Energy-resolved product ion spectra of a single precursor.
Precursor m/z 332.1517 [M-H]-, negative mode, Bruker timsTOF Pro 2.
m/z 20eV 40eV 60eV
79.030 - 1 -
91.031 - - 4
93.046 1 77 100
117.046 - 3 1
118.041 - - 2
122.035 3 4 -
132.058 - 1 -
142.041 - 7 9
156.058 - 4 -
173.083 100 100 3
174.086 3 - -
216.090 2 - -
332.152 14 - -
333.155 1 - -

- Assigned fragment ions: 173.083 C9H9N4-
- Molecular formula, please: C19H19N5O
- 2D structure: N(C(=O)Nc1cc(C)nn1-c1ccccn1)C1Cc2ccccc2C1
